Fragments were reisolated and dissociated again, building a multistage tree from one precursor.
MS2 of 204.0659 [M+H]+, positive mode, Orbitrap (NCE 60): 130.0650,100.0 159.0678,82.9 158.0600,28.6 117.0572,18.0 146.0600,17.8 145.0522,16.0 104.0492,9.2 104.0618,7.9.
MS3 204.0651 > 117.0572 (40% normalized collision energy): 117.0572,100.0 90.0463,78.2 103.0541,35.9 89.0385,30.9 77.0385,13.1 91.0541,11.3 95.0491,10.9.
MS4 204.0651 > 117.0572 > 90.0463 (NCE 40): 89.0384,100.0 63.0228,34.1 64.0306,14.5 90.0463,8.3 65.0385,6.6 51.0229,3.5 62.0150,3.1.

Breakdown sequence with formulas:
C11H10NO3+ -(C3H3O3)-> C8H7N+ -(CHN)-> C7H6+
Molecular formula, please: C11H9NO3. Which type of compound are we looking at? Quinolines and derivatives. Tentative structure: O=C(O)Cn1ccc(=O)c2ccccc21.
